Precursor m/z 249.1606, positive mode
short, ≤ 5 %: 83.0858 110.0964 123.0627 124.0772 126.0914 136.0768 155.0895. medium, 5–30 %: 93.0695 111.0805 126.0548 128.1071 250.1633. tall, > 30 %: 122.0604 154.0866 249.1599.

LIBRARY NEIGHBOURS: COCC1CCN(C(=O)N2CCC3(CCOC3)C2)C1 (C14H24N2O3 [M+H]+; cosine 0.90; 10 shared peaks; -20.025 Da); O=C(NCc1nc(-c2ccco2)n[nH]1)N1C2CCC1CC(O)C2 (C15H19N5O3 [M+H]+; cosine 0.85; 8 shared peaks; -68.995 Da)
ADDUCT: [M+H]+
FORMULA: C14H20N2O2
FRAGMENTS: 154.0866 C8H12NO2+; 128.1071 C7H14NO+; 126.0548 C6H8NO2+; 122.0604 C7H8NO+; 111.0805 C7H11O+
GROUPS: amide; pyrrolidine
SMILES: Cc1cc(C)c(C(=O)N2CCC3(CCOC3)C2)[nH]1
INSTRUMENT: Bruker timsTOF Pro 2
COLLISION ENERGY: 20 eV
CCS: 158.0
